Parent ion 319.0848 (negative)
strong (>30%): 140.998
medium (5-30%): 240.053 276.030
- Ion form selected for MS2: [M-H]-
- Possible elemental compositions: C16H17ClN2O3 (-2.2 ppm), C14H22ClO4P (-7.3 ppm), C10H23ClFN2O2PS (+9.5 ppm); 73 CHNOPSFCl formulas within 10 ppm
- Molecular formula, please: C16H17ClN2O3
- Which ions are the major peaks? 276.030 C13H9ClN2O3-, 240.053 C13H8N2O3-
- Give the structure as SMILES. Clc1cc(OC(C)C)ccc1NC(=O)c1ccc(C)[nH]c1=O
- MS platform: Bruker timsTOF Pro 2
- CE: 40 eV
- Collision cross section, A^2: 190.9
